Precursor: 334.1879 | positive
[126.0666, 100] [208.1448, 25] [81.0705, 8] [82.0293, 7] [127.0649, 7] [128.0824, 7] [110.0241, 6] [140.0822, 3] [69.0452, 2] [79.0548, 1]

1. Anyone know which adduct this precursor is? [M+H]+
2. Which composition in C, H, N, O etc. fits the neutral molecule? C16H23N5O3
3. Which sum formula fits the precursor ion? C16H24N5O3+
4. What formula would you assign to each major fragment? 208.1448 C11H18N3O+, 126.0666 C5H8N3O+, 81.0705 C6H9+
5. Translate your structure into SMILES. Cc1nocc1C(=O)NC1CCCCC1Cc1nn(C)c(=O)n1C
6. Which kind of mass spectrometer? Bruker timsTOF Pro 2
7. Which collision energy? 40 eV
8. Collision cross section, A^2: 181.9
